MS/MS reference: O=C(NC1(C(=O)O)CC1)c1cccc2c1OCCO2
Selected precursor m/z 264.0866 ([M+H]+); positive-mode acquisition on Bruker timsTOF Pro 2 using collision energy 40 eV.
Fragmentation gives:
77.040[5] | 79.055[6] | 107.013[33] | 107.050[13] | 121.029[4] |
135.045[8] | 137.024[3] | 163.039[100]
